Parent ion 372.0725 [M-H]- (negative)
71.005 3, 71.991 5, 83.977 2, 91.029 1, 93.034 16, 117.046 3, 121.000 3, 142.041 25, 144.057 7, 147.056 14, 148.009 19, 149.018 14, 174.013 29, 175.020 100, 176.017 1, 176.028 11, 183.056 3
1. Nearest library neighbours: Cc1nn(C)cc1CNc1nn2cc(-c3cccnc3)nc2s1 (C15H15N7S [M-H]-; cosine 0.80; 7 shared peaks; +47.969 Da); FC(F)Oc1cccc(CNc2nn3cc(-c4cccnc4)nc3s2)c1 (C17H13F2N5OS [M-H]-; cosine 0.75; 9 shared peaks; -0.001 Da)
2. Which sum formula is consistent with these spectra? C17H13F2N5OS
3. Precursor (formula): C17H12F2N5OS-
4. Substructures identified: benzene ring, pyridine, imidazole
5. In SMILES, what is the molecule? FC(F)Oc1ccccc1CNc1nn2cc(-c3cccnc3)nc2s1
6. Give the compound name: N-{[2-(difluoromethoxy)phenyl]methyl}-6-(pyridin-3-yl)imidazo[2,1-b][1,3,4]thiadiazol-2-amine
7. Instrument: Bruker timsTOF Pro 2
8. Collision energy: 60 eV
9. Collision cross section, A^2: 185.8
